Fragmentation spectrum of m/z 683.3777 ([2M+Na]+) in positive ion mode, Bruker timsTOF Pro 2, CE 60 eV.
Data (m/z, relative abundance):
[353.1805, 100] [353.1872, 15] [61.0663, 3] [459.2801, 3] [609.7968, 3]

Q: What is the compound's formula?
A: C19H26N2O3
Q: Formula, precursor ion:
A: C38H52N4NaO6+
Q: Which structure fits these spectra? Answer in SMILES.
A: NC(=O)C1CCC(NC(=O)C2(c3ccccc3)CCOCC2)CC1
